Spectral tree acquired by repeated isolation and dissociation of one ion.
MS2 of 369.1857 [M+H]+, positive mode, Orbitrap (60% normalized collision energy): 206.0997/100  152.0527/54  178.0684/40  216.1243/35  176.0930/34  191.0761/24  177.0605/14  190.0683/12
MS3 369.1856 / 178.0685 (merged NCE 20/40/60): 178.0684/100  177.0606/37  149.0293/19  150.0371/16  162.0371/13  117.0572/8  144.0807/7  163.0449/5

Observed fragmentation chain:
C19H25N6S+, minus C9H13N5 gives C10H12NS+
Question: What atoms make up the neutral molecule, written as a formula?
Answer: C19H24N6S
Question: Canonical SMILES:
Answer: CCc1cc(N2CCCC(c3nc4c(s3)CCCC4)C2)n2ncnc2n1
